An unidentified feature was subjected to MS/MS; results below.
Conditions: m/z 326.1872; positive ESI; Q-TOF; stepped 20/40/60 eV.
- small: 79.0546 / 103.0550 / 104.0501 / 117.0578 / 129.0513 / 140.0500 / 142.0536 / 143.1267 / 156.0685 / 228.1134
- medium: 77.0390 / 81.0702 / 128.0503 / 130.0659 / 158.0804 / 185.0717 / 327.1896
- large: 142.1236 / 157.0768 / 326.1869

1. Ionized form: [M+H]+
2. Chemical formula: C19H23N3O2
3. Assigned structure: O=C(Cc1cnn(-c2ccccc2)c1)N1CCOC2CCCCC21
4. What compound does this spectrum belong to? 1-(octahydro-2H-1,4-benzoxazin-4-yl)-2-(1-phenyl-1H-pyrazol-4-yl)ethan-1-one
